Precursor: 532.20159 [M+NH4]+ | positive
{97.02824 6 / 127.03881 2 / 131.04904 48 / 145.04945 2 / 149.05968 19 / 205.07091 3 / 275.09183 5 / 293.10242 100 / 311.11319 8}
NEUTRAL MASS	514.1686
CANDIDATE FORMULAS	C24H31FO9S (+0.9 ppm), C23H30O13 (-1.7 ppm), C22H29Cl2FN6O3 (+3.0 ppm), C22H28F2N4O6S (-3.9 ppm); 236 CHNOPSFCl formulas within 5 ppm
FORMULA	C23H30O13
CLASS	Cinnamic acids and derivatives / Cinnamic acid esters
GROUPS	ester; alcohol; glycoside; benzene ring
SMILES	C1(O)C(COC(=O)C=Cc2ccccc2)OC(OC2(CO)OC(CO)C(OC(C)=O)C2O)C(O)C1O
INSTRUMENT	Orbitrap ID-X
COLLISION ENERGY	NCE 20%
